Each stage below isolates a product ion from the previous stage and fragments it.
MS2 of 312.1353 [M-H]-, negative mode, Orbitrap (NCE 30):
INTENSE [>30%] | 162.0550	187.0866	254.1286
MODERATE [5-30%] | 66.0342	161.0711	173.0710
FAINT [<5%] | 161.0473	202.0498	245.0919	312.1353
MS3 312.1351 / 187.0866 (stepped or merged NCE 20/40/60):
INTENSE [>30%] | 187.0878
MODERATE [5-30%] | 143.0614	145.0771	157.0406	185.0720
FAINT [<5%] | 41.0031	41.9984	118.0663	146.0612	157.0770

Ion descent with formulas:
C17H18N3O3-, minus C6H7NO2 gives C11H11N2O-
formula	C17H19N3O3
smiles	N1C(=O)CCc2ccc(OCC(=O)NCCn3cccc3)cc21
